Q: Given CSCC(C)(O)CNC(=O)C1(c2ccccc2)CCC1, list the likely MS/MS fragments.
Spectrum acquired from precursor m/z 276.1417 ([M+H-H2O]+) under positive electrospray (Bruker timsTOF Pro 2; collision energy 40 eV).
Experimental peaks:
67.054 (rel. 3) (C5H7+)
91.055 (rel. 42) (C7H7+)
101.043 (rel. 9) (C5H9S+)
103.055 (rel. 67) (C8H7+)
116.063 (rel. 9) (C9H8+)
117.071 (rel. 4) (C9H9+)
129.069 (rel. 12) (C10H9+)
129.073 (rel. 2)
131.086 (rel. 100) (C10H11+)
CCS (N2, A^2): 168.9
